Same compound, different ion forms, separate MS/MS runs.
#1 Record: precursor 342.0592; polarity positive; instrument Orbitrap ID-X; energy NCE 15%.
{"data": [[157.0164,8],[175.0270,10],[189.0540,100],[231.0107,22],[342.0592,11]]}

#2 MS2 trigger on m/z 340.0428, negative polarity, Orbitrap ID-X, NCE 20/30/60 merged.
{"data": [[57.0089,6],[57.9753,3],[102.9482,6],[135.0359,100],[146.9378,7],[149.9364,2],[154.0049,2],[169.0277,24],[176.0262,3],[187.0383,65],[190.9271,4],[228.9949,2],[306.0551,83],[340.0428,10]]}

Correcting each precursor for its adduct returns 341.0519 from 342.0592 as [M+H]+, 341.0501 from 340.0428 as [M-H]-.
Question: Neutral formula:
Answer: C13H13ClFN5OS
Question: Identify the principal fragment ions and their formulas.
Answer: from the [M+H]+ precursor, 231.0107 C7H8ClN4OS+; 189.0540 C6H10ClN4O+; 157.0164 C6H6ClN2O+
Question: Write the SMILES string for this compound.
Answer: Cc1c(Cl)c(C(=O)NNC(=S)Nc2ccc(F)cc2)nn1C
